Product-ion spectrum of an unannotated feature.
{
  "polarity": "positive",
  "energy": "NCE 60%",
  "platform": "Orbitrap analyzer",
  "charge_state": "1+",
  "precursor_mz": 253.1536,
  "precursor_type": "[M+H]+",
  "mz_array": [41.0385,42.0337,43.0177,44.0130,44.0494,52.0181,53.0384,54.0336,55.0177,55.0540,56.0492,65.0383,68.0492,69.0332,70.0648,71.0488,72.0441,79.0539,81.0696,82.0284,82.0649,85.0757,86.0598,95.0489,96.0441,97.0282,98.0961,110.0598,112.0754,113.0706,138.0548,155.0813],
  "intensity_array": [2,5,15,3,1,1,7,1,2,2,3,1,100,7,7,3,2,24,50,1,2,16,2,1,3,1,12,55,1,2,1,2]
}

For [M+H]+ the neutral molecule weighs 253.1536 - 1.0073 = 252.1463.
5 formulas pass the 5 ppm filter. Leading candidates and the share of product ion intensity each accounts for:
C7H21N6O2P -0.1 ppm, 73%
C11H22F2N2S -3.4 ppm, 62%
C13H20N2O3 -4.2 ppm, 100%
The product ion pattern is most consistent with C13H20N2O3 (mass error -4.2 ppm, RDBE 5).
Main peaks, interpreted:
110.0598 C6H8NO+, loss of C7H13NO2
98.0961 C6H12N+, loss of C7H9NO3
81.0696 C6H9+, loss of C7H12N2O3
79.0539 C6H7+, loss of C7H14N2O3
70.0648 C4H8N+, loss of C9H13NO3
69.0332 C4H5O+, loss of C9H16N2O2
68.0492 C4H6N+, loss of C9H15NO3
53.0384 C4H5+, loss of C9H16N2O3
43.0177 C2H3O+, loss of C11H18N2O2
Bond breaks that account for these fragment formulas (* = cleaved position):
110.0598 *Cc1c(C)noc1C
98.0961 *CC1(N*)CCCC1
81.0696 *CC1(*)CCCC1
79.0539 *CC1(*)CCCC1
The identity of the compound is Cc1noc(C)c1CC(=O)NC1(CO)CCCC1, formula C13H20N2O3.
